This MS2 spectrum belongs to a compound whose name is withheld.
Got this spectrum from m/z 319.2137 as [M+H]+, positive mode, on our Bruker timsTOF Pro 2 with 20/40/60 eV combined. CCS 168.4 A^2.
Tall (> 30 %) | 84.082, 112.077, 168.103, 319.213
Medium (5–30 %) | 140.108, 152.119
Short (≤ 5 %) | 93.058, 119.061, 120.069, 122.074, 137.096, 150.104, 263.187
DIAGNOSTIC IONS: 84.082 = tetrahydropyridinium (piperidine type)
FORMULA: C17H26N4O2
RDBE: 7
SMILES: CCC(=O)N1CCCC(C(=O)N(C)c2cccnc2N(C)C)C1
